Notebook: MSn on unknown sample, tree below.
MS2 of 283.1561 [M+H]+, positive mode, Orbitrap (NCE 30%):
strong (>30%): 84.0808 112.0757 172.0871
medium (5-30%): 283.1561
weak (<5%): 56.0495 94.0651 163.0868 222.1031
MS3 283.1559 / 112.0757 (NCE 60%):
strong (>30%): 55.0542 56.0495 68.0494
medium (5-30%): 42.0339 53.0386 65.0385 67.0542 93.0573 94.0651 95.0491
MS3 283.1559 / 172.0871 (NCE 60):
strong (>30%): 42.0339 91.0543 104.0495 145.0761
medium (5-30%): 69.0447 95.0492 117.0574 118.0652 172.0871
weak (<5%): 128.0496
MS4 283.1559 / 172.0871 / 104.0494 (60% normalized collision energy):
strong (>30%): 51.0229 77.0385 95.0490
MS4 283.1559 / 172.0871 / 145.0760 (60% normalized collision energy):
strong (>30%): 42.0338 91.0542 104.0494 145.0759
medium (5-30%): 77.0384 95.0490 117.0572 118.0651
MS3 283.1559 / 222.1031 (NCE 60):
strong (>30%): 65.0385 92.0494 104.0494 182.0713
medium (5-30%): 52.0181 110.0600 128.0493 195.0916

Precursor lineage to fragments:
C16H19N4O+, minus C10H9N3 gives C6H10NO+
C16H19N4O+, minus C6H9NO gives C10H10N3+, minus CHN gives C9H9N2+
C16H19N4O+, minus C2H7NO gives C14H12N3+
Q: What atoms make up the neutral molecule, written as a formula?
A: C16H18N4O
Q: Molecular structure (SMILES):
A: O=C(Nc1cnc(-c2ccccc2)nc1)C1CCNCC1
